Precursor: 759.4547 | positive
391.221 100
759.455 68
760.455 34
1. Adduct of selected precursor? [2M+Na]+
2. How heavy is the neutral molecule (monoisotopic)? 368.2325
3. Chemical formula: C20H28N6O
4. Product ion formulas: 391.221 C20H28N6NaO+
5. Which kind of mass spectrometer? Bruker timsTOF Pro 2
6. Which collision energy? 20 eV
7. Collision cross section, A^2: 269.3
